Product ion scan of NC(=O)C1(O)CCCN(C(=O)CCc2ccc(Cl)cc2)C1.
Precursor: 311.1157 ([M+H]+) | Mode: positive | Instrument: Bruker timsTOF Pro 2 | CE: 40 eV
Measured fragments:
mz: [100.077, 145.098, 139.032, 125.016, 103.055, 84.082, 110.061, 127.088, 116.072, 128.072, 82.066]
rel_int: [100, 50, 49, 38, 13, 9, 8, 7, 6, 4, 3]
